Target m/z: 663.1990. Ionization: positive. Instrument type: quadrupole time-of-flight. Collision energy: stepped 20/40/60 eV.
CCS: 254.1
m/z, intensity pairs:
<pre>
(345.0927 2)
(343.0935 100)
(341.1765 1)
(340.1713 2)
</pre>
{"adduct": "[2M+Na]+", "formula": "C15H17ClN4O2"}
